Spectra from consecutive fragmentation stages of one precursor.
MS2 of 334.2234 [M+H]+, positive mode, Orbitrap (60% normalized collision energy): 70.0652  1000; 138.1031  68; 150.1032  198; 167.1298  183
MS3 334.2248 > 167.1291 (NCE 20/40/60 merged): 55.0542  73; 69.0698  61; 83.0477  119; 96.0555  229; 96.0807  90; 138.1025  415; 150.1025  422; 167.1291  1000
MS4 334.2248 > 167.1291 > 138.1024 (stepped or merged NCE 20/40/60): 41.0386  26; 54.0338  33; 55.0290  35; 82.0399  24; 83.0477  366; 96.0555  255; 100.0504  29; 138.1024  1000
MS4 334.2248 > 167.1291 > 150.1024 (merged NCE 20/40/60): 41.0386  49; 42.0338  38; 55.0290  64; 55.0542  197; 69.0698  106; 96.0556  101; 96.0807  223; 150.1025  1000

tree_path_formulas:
C17H28N5O2+ -(C9H13NO2)-> C8H15N4+ -(CH3N)-> C7H12N3+
C17H28N5O2+ -(C9H13NO2)-> C8H15N4+ -(H3N)-> C8H12N3+
Question: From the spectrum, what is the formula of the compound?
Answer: C17H27N5O2
Question: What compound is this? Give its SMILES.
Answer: CCCC(=O)N1CCCC1C(=O)NCc1nnc2n1CCCCC2
